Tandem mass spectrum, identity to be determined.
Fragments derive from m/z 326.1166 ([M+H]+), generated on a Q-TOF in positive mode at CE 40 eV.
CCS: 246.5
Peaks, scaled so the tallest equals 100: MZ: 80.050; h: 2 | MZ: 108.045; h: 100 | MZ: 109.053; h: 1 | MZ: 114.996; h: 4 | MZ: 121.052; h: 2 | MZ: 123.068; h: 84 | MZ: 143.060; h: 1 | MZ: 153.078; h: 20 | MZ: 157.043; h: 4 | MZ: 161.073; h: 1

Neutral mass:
325.1096
Q: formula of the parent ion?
C14H20N3O4S+
Peak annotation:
153.078 C8H11NO2+; 123.068 C7H9NO+; 108.045 C6H6NO+
Give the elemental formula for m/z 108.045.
C6H6NO+
Interpret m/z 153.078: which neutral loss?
C6H9N2O2S
What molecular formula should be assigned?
C14H19N3O4S
How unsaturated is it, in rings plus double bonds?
7
Does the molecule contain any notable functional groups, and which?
methoxy, aniline nitrogen, sulfonamide, benzene ring, imidazole
Name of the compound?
N-[4-(methoxymethoxy)phenyl]-1-(propan-2-yl)-1H-imidazole-4-sulfonamide
Annotation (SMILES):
O(C)COc1ccc(NS(=O)(=O)c2cn(C(C)C)cn2)cc1
